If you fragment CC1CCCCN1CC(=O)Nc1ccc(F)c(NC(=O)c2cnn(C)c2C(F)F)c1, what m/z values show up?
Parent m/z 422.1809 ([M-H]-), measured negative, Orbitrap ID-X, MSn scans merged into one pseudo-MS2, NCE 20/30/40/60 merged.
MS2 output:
422.1795/100(C20H23F3N5O2-) 402.1735/97(C20H22F2N5O2-) 274.1352/50 290.1300/50 263.0740/27 151.0308/25(C7H4FN2O-) 135.0360/24(C7H4FN2-) 382.1673/24(C20H21FN5O2-)
